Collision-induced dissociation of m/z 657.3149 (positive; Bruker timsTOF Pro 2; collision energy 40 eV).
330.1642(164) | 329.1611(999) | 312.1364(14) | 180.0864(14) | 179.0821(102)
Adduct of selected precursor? [2M+H]+. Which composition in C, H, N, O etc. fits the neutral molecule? C17H20N4O3. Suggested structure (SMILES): CC(=O)Nc1cccc(NC(=O)c2ncoc2C2CCNCC2)c1.
